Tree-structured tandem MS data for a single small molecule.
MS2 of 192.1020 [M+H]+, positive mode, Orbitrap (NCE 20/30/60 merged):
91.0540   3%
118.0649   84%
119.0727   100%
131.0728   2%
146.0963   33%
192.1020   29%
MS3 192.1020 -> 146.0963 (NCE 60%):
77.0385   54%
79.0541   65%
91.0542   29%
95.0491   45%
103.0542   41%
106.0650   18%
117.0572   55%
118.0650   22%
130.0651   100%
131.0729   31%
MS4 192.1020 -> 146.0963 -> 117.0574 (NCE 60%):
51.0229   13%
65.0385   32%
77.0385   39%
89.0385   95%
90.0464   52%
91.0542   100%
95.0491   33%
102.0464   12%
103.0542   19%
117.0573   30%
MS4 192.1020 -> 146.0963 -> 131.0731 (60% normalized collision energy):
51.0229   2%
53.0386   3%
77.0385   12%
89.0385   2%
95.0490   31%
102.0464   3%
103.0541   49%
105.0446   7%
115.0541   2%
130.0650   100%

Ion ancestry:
C11H14NO2+ -(CH2O2)-> C10H12N+ -(C2H5)-> C8H7N+
C11H14NO2+ -(CH2O2)-> C10H12N+ -(CH3)-> C9H9N+
1. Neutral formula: C11H13NO2
2. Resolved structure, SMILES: CC(C(=O)O)N1CCc2ccccc21
3. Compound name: 2-(2,3-dihydro-1H-indol-1-yl)propanoic acid
